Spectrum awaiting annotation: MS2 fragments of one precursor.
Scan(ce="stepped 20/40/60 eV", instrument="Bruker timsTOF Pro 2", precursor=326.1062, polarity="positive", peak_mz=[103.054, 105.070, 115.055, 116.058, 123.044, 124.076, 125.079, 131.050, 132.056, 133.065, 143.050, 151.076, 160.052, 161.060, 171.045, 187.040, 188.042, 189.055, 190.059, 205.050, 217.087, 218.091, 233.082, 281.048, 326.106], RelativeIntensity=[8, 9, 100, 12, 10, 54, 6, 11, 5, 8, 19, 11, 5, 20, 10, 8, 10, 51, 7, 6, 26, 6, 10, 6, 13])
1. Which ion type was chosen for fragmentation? [M+H]+
2. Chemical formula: C15H19NO5S
3. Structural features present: sulfonamide, benzene ring, furan
4. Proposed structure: CCOc1ccccc1OCc1ccc(S(=O)(=O)N(C)C)o1
